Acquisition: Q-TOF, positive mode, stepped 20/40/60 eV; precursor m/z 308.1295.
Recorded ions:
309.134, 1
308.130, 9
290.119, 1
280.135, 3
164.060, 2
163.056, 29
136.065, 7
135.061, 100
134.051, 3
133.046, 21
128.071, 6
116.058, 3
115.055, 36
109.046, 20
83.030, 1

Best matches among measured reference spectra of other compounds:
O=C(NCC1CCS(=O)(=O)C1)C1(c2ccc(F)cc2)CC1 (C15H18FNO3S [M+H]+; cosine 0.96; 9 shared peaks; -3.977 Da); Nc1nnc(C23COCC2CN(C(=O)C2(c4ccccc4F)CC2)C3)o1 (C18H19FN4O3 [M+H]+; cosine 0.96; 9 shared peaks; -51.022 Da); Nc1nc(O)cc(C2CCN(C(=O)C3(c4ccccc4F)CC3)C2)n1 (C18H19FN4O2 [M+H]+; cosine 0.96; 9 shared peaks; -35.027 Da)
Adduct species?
[M+H]+
What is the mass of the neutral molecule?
307.1220
Elemental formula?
C16H18FNO4
Putative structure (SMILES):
O=C(O)CC1CN(C(=O)C2(c3cccc(F)c3)CC2)CCO1
